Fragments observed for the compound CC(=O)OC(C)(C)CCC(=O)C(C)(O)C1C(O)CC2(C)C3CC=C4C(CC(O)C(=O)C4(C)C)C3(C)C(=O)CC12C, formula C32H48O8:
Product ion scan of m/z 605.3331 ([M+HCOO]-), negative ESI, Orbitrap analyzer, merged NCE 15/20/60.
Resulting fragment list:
44.998 | 3 [CHO2-]; 59.013 | 100 [C2H3O2-]; 135.081 | 3 [C9H11O-]; 165.091 | 12 [C10H13O2-]; 301.180 | 2 [C19H25O3-]; 341.212 | 7 [C22H29O3-]; 481.296 | 8 [C30H41O5-]; 499.306 | 7 [C30H43O6-]; 541.317 | 2 [C32H45O7-]; 559.327 | 31 [C32H47O8-]
